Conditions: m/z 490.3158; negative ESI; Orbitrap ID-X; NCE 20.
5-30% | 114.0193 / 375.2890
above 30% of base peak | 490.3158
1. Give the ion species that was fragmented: [M-H]-
2. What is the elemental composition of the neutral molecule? C28H45NO6
3. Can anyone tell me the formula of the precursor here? C28H44NO6-
4. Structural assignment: CC(CCC(=O)O)C1CCC2C3CCC4CC(OC(=O)C(N)CC(=O)O)CCC4(C)C3CCC12C
5. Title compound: alpha-2,3-sialyltransferase-IN-1
